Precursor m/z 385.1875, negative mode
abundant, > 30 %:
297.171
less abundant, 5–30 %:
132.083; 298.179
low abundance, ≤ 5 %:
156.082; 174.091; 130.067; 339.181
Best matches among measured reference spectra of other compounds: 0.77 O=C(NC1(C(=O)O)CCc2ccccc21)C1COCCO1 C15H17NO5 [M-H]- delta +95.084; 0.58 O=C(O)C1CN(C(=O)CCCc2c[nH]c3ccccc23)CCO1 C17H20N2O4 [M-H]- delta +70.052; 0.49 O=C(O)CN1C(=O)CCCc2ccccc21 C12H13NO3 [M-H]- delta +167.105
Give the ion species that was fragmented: [M+HCOO]-
Formula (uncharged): C19H24N4O2
Which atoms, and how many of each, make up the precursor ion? C20H25N4O4-
Present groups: amide; benzene ring; pyrazole
Structural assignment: CC(=O)N1Cc2ccccc2CC1C(=O)NCC(C)Cn1cccn1
Name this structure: (3S)-2-acetyl-N-[2-methyl-3-(1H-pyrazol-1-yl)propyl]-1,2,3,4-tetrahydroisoquinoline-3-carboxamide
Instrument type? Bruker timsTOF Pro 2
Collision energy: 40 eV
CCS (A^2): 191.3
